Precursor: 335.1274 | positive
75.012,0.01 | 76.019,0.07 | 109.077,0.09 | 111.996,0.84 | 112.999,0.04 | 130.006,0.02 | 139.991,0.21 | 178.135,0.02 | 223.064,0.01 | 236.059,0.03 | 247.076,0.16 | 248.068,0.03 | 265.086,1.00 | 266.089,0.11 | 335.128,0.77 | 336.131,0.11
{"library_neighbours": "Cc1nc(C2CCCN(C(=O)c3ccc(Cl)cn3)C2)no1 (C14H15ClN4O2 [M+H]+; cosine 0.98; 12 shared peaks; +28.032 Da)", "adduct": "[M+H]+", "neutral_mass": "334.1197", "formula": "C16H19ClN4O2", "smiles": "CC(C)c1nc(C2CCCN(C(=O)c3ccc(Cl)cn3)C2)no1", "instrument": "Bruker timsTOF Pro 2", "collision_energy": "stepped 20/40/60 eV", "ccs": "178.4"}
